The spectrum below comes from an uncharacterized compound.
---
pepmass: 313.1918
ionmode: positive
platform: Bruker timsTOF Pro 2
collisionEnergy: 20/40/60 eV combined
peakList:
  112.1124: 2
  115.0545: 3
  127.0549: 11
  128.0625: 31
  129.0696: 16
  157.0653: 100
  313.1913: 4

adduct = [M+H]+
formula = C19H24N2O2
smiles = CC1CCN(CC(=O)NC(c2ccccc2)c2ccco2)CC1
